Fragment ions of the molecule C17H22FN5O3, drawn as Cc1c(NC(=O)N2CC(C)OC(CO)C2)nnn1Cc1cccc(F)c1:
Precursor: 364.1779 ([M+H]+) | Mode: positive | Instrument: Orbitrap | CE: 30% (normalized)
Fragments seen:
strong (>30%) | 70.0651 [C4H8N+]	109.0448 [C7H6F+]	132.1019 [C6H14NO2+]	158.0812 [C7H12NO3+]	207.1042 [C10H12FN4+]	233.0835 [C11H10FN4O+]
medium (5-30%) | 72.0807 [C4H10N+]	114.0914 [C6H12NO+]	179.0981	184.1208	205.0773	364.1777 [C17H23FN5O3+]
weak (<5%) | 42.0339 [C2H4N+]	58.0651 [C3H8N+]	96.0808 [C6H10N+]	102.0551 [C4H8NO2+]	114.0550 [C5H8NO2+]	124.0995	162.0715
